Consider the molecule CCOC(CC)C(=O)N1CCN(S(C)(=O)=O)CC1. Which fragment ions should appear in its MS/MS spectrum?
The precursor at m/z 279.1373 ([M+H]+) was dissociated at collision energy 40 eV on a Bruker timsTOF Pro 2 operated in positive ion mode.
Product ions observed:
big peaks (over 30%) | 85.0763,86.0837,87.0809,87.0916,113.0712,165.0694
mid-size peaks (5 to 30%) | 69.0331,70.0651,71.0606,84.0811,112.0627,149.0392,191.0450,191.0506
small peaks (up to 5%) | 68.0495,83.0606,84.0692,97.0750,127.0486,129.0656
Collision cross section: 156.0
